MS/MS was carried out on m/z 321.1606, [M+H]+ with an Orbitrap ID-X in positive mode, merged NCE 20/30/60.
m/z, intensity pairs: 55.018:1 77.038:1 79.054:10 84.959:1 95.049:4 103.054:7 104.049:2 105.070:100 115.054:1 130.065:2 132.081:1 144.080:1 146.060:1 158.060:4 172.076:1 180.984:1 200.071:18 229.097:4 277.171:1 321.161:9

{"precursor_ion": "C20H21N2O2+", "fragments": "200.071 C12H10NO2+, 105.070 C8H9+, 79.054 C6H7+", "formula": "C20H20N2O2", "rdbe": "12", "smiles": "Cc1ccccc1CNC(=O)CCc1conc1-c1ccccc1", "name": "N-[(2-METHYLPHENYL)METHYL]-3-(3-PHENYL-1,2-OXAZOL-4-YL)PROPANAMIDE"}
